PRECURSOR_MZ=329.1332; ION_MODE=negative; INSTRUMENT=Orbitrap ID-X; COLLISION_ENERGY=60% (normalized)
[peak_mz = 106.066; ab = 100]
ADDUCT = [M-H]-
FORMULA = C18H22N2O2S
PRECURSOR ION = C18H21N2O2S-
FRAGMENTS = 106.066 C7H8N-
GROUPS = urea, benzene ring, thiophene
SMILES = C1COCCC1(CNC(=O)Nc1ccccc1C)c1cccs1
